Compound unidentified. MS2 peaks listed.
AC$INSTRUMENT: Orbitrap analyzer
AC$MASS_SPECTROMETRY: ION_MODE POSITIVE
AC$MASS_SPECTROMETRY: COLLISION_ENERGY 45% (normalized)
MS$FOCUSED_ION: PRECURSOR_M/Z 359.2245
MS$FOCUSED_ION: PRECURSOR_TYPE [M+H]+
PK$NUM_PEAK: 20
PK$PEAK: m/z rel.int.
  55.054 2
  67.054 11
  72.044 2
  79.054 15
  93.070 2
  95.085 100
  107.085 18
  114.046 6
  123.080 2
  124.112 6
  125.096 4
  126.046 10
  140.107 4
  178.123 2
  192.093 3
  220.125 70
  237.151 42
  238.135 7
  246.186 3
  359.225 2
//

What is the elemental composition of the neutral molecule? C20H27FN4O. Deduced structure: O=C(NC12CCCC1N(c1cc(F)ncn1)CCC2)C1CC2CCCC21.
